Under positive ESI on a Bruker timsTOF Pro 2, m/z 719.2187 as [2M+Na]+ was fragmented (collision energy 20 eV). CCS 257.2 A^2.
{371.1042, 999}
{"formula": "C17H20N2O4S"}
